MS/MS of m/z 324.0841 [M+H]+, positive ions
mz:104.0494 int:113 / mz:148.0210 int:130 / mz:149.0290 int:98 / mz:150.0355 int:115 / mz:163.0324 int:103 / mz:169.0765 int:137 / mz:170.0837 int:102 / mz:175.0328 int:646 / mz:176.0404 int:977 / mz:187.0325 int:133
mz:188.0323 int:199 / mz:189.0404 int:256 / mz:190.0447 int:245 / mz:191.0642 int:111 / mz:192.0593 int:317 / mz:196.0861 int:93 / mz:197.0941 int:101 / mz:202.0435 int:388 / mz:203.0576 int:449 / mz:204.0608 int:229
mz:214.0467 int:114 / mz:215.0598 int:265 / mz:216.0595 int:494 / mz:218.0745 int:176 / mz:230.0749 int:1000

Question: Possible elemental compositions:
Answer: C14H17N3O2S2 (+1.9 ppm), C19H14FNOS (-3.7 ppm), C9H19ClFNO8 (-4.6 ppm), C16H18ClNO2S (+6.6 ppm); 68 CHNOPSFCl formulas within 10 ppm
Question: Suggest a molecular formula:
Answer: C14H17N3O2S2
Question: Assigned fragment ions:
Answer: 230.0749 C12H12N3S+; 176.0404 C9H8N2S+; 175.0328 C9H7N2S+
Question: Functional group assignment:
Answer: carboxylic acid, thioether, thiophene, pyrimidine
Question: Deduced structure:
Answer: CSCCC(Nc1ncnc2sc3c(c12)CCC3)C(=O)O
Question: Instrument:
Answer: Bruker timsTOF Pro 2
Question: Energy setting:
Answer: 60 eV
Question: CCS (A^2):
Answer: 171.9
